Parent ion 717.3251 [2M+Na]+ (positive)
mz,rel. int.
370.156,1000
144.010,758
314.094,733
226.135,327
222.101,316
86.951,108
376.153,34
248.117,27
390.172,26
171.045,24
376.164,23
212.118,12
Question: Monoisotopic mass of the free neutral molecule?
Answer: 347.1667
Question: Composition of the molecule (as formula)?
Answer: C18H25N3O2S
Question: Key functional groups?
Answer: sulfone, tertiary amine, pyridine
Question: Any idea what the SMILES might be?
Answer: CC(C)(C)S(=O)(=O)CCN1CC=C(c2c[nH]c3ncccc23)CC1
Question: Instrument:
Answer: Bruker timsTOF Pro 2
Question: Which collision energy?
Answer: 60 eV
Question: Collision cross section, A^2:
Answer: 248.1
